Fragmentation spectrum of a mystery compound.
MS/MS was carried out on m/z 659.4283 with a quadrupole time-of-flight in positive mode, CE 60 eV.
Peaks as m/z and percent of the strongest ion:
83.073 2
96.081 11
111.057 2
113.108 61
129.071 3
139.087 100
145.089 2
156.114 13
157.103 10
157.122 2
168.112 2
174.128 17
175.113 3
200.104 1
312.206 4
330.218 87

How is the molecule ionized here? [2M+H]+
State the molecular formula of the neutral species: C19H27N3O2
What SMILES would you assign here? CCC1(CNC(=O)N2CC3CCC2CN3)OCCc2ccccc21
